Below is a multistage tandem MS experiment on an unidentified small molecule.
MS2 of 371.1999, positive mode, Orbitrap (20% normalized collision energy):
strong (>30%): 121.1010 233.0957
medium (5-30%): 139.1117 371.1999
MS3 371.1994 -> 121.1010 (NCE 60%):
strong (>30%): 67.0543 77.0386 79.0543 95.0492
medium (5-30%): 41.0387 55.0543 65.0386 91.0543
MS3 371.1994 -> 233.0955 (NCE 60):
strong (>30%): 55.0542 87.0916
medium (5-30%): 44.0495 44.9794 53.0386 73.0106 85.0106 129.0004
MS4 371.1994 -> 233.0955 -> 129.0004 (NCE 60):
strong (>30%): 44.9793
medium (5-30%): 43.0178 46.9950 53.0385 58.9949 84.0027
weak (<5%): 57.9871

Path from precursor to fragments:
C18H31N2O4S+ -(C9H18N2O4S)-> C9H13+
C18H31N2O4S+ -(C9H14O)-> C9H17N2O3S+ -(C4H12N2O)-> C5H5O2S+
- Which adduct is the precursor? [M+H]+
- Candidate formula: C18H30N2O4S
- Enter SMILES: O=C(CCC1CCCCC1)N1CCN(C(=O)C2CCS(=O)(=O)C2)CC1
